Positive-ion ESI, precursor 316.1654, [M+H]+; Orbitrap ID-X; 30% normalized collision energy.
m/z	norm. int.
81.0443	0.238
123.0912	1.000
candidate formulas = C15H23F2N3S (+0.2 ppm), C17H21N3O3 (-0.5 ppm), C10H27ClN5O2P (-3.1 ppm), C12H24F3N3OS (-3.5 ppm); 16 CHNOPSFCl formulas within 5 ppm
formula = C17H21N3O3
smiles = C(c1ccn(C(C)C)n1)N1CCOc2ccccc2C1C(=O)O
